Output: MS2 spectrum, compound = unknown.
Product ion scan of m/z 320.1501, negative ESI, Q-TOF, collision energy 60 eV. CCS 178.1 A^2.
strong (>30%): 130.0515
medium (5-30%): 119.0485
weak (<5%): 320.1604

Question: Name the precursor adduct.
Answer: [M-H]-
Question: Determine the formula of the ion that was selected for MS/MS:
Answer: C17H22NO5-
Question: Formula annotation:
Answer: C17H23NO5
Question: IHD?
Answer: 7
Question: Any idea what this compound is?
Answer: 4-[5-(4-methoxyphenyl)pentanoyl]morpholine-2-carboxylic acid
Question: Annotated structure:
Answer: COc1ccc(CCCCC(=O)N2CCOC(C(=O)O)C2)cc1
